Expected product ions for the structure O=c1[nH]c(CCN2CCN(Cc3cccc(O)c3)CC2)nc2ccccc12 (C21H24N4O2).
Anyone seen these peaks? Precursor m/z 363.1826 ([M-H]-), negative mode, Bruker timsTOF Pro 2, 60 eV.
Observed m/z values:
| Product m/z | I (%) | assignment |
| ----- | ----- | ----- |
| 106.0416 | 31 |  |
| 116.0376 | 17 | C7H4N2- |
| 144.0327 | 14 | C8H4N2O- |
| 157.0419 | 3 | C9H5N2O- |
| 158.0485 | 46 | C9H6N2O- |
| 159.0563 | 54 | C9H7N2O- |
| 171.0565 | 100 | C10H7N2O- |
| 175.0876 | 2 | C10H11N2O- |
| 184.0510 | 8 | C10H6N3O- |
| 191.1191 | 13 | C11H15N2O- |
| 200.0825 | 44 | C11H10N3O- |
| 255.1256 | 2 | C14H15N4O- |
| 257.1397 | 18 | C14H17N4O- |
CCS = 184.5
